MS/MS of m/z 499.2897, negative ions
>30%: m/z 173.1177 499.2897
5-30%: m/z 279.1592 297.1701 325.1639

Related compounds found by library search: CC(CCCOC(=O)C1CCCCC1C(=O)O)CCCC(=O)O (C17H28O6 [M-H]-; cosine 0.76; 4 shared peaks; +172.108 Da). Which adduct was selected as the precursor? [M-H]-. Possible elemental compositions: C30H42ClFN2O (0.0 ppm), C24H50Cl2N2O2S (-0.1 ppm), C20H40ClF3N8O (+0.8 ppm), C26H44O9 (-3.1 ppm); 71 CHNOPSFCl formulas within 5 ppm. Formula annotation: C26H44O9. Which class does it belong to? Lipids and lipid-like molecules > Fatty Acyls > Fatty acids and conjugates. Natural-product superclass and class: Polyketides > Linear polyketides > Open-chain polyketides. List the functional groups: carboxylic acid, ester, alcohol, epoxide, long alkyl chain. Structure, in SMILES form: CC(=CC(=O)OCCCCCCCCC(=O)O)CC1OCC(CC2OC2C(C)C(C)O)C(O)C1O. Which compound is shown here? Mupirocin. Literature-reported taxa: Pseudomonas fluorescens. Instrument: Orbitrap ID-X. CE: NCE 20%.
